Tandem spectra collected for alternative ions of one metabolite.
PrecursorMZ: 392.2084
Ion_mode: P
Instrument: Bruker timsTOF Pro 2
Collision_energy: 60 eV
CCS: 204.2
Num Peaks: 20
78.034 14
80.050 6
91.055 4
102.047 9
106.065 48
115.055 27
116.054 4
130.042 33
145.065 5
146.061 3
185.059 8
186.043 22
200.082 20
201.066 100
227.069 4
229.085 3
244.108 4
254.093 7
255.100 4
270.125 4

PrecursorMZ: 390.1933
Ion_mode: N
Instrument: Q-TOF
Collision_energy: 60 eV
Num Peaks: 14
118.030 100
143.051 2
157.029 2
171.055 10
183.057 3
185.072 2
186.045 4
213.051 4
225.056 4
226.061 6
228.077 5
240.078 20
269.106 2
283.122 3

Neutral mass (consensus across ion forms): 391.2011 from 392.2084 as [M+H]+; 391.2006 from 390.1933 as [M-H]-
formula	C22H25N5O2
fragments	from the [M+H]+ precursor, 201.066 C11H9N2O2+, 200.082 C11H10N3O+, 130.042 C7H4N3+, 106.065 C7H8N+, 78.034 C5H4N+
smiles	COc1ccccc1-c1cc(C(=O)N2CCN(C(C)c3ccccn3)CC2)[nH]n1
